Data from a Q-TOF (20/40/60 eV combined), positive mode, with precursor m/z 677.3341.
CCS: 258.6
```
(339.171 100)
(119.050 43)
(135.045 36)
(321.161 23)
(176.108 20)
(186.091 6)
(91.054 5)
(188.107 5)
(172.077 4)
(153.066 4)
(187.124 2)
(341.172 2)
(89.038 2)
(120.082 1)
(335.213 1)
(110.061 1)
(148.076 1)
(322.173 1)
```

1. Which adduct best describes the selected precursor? [2M+H]+
2. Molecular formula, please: C20H22N2O3
3. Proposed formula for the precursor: C40H45N4O6+
4. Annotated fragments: 339.171 C20H23N2O3+, 135.045 C8H7O2+, 119.050 C8H7O+
5. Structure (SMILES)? C1(c2ccccc2)C(CNC(=O)c2cccc(CO)c2)CC(=O)N1C
